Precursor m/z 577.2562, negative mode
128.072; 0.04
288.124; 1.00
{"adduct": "[2M-H]-", "formula": "C16H19NO4", "fragments": "288.124 C16H18NO4-; 128.072 C6H10NO2-", "smiles": "O=C(O)CC1CCCN1C(=O)Cc1ccc2c(c1)CCO2", "instrument": "Bruker timsTOF Pro 2", "collision_energy": "20 eV", "ccs": "233.2"}
